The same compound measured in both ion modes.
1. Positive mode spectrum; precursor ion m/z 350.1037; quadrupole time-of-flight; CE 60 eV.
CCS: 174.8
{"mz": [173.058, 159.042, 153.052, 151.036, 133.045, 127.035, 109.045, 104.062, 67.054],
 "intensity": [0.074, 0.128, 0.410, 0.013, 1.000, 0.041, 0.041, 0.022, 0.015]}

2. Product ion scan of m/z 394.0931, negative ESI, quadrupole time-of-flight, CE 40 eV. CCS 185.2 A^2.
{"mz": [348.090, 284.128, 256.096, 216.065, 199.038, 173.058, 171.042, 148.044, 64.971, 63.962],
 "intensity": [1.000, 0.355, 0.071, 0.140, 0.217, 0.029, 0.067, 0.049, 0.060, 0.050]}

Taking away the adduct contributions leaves 349.0964 from 350.1037 as [M+H]+; 349.0949 from 394.0931 as [M+HCOO]-.
Formula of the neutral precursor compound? C15H18F3NO3S
What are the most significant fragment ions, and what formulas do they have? from the [M+HCOO]- precursor, 348.090 C15H17F3NO3S-; 284.128 C15H17F3NO-; 256.096 C13H13F3NO-; 216.065 C10H9F3NO-; 199.038 C10H6F3O-
SMILES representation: c1(C(F)(F)F)cccc(CCC(=O)NC2CCS(=O)(=O)CC2)c1
